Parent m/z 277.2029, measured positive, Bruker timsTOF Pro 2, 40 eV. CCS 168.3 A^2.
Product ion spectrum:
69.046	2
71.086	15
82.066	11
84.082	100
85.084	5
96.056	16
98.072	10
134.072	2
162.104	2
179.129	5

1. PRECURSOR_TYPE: [M+H]+
2. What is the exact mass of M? 276.1950
3. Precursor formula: C15H25N4O+
4. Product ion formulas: 96.056 C4H6N3+; 84.082 C5H10N+; 71.086 C5H11+
5. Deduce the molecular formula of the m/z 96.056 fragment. C4H6N3+
6. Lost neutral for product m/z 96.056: C11H19NO
7. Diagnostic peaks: 84.082 = tetrahydropyridinium (piperidine type)
8. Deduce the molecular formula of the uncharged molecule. C15H24N4O
9. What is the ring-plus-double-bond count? 6
10. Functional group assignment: amide, aniline nitrogen, piperidine
11. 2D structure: C1(Nc2cnccn2)CCN(C(=O)C(CC)CC)CC1
12. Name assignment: 2-ethyl-1-{4-[(pyrazin-2-yl)amino]piperidin-1-yl}butan-1-one
